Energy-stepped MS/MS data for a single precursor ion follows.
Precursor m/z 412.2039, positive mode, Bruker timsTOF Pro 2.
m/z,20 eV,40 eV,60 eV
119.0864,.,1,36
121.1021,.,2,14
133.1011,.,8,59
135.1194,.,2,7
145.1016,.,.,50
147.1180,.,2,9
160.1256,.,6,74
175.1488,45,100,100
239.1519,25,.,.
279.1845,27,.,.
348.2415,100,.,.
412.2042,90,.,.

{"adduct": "[M+Na]+", "fragments": "175.1488 C13H19+; 160.1256 C12H16+; 145.1016 C11H13+; 121.1021 C9H13+; 119.0864 C9H11+", "formula": "C21H31N3O2S", "smiles": "Cc1cc(C(C)(C)C)cc(C)c1CS(=O)(=O)c1nnc(C(C)C)n1C1CC1"}
